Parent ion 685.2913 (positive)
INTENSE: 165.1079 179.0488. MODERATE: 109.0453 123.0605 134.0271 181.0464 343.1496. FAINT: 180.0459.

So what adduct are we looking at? [2M+H]+
Elemental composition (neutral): C16H23FN2O3S
Which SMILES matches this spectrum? CC(C)(C)C(NC(=O)CN1CCCS1(=O)=O)c1ccc(F)cc1
MS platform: Bruker timsTOF Pro 2
Energy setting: 40 eV
CCS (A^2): 244.2
